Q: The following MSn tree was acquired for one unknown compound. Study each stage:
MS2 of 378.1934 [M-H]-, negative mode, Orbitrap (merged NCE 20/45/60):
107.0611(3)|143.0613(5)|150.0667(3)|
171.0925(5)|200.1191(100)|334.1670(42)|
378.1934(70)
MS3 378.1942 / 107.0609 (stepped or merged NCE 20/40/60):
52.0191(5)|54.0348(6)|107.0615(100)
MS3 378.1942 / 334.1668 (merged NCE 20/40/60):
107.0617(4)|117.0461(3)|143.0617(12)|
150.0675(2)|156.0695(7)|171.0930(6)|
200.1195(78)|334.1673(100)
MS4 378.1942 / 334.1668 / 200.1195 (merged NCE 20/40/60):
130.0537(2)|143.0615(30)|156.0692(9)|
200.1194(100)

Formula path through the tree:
C21H24N5O2-, minus C15H17N3O2 gives C6H7N2-
C21H24N5O2-, minus C2H4O gives C19H20N5O-, minus C7H6N2O gives C12H14N3-
1. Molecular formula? C21H25N5O2
2. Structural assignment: CC1Cc2c(C(=O)N3CCC(c4c[nH]c5ncccc45)CC3)n[nH]c2C(C)O1
